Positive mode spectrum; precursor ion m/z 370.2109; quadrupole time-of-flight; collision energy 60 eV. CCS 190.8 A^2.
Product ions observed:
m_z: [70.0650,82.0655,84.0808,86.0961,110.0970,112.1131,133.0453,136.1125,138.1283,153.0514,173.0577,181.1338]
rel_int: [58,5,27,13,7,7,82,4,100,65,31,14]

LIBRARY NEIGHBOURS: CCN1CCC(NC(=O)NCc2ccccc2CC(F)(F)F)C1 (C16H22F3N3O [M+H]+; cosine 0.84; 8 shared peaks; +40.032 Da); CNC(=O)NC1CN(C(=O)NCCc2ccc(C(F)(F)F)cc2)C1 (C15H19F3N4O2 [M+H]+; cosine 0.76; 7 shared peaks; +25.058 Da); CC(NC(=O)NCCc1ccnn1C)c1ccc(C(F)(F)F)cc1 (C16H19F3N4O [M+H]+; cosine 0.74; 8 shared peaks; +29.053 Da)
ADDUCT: [M+H]+
NEUTRAL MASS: 369.2028
FORMULA: C19H26F3N3O
PRECURSOR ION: C19H27F3N3O+
SMILES: C1CCN(C2CC(NC(=O)NCc3ccccc3CC(F)(F)F)C2)CC1
